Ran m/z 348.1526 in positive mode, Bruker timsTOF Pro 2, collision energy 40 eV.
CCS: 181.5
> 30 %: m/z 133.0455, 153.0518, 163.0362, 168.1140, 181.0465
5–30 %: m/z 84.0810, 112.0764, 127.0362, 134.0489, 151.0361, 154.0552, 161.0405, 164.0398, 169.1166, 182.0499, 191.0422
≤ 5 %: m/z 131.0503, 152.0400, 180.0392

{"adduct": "[M+H]+", "formula": "C18H19F2N3O2", "smiles": "C1CN(C(=O)C2CC2c2cccc(F)c2F)CCC1c1nc(C)no1"}
